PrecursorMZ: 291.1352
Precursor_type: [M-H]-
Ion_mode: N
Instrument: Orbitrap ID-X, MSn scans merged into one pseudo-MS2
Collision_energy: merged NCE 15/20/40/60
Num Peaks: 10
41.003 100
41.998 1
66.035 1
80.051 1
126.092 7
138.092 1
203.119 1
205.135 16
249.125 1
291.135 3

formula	C15H20N2O4
smiles	C1CC(c2cc(C(=O)O)on2)CCN1C(=O)C1(CC)CC1
